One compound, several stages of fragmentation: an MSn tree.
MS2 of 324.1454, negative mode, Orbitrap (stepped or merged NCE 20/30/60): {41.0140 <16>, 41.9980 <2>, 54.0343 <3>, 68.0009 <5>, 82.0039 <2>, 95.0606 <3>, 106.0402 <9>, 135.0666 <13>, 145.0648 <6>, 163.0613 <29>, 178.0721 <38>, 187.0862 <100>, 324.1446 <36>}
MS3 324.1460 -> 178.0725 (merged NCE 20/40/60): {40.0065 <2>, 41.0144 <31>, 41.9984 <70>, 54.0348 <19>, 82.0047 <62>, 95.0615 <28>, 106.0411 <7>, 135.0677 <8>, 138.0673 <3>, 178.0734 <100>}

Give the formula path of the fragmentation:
C17H18N5O2- -(C10H10O)-> C7H8N5O-
- Which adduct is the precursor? [M-H]-
- Elemental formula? C17H19N5O2
- Structure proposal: c1cc(CC(=O)Nc2nnc(-c3cc(C)nn3C)o2)cc(C)c1C
